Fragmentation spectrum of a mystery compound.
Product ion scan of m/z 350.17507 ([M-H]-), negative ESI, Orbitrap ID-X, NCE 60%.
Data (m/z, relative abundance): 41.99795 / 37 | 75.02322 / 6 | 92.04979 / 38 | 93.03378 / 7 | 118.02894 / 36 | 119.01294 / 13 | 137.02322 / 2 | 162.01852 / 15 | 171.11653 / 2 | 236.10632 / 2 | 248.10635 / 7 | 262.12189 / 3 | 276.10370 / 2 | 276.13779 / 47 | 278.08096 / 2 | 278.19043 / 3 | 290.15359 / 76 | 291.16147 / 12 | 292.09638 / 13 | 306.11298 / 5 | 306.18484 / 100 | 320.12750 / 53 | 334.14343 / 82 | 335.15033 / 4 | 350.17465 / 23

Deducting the [M-H]- adduct from the precursor gives 350.17507 + 1.0073 = 351.1823 Da.
How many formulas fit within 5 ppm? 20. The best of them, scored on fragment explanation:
C16H26N5O2P -0.2 ppm, 98%
C12H23F2N7O3 -2.0 ppm, 89%
C22H25NO3 -3.1 ppm, 100%
C14H27ClFN5O2 -3.9 ppm, 89%
The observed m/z 278.19043 matches C20H24N-, which is contained in C22H25NO3 and absent from C16H26N5O2P.
Preferred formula C22H25NO3 -- -3.1 ppm, RDBE 11, strongest fragment support.
Interpretation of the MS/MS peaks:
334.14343 C21H20NO3-, loss of CH4
320.12750 C20H18NO3-, loss of C2H6
306.18484 C21H24NO-, loss of carbon dioxide (CO2)
290.15359 C20H20NO-, loss of C2H4O2
276.13779 C19H18NO-, loss of C3H6O2
Fragment-to-structure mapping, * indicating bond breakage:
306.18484 *c1ccc(NC(=O)c2ccc3c(c2)C(C)(C)CCC3(C)C)cc1
What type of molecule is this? Benzene and substituted derivatives / Anilides
Answer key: 4-{[(5,5,8,8-Tetramethyl-5,6,7,8-tetrahydronaphthalen-2-yl)carbonyl]amino}benzoic acid (C22H25NO3); SMILES CC1(C)CCC(C)(C)c2cc(C(=O)Nc3ccc(C(=O)O)cc3)ccc21
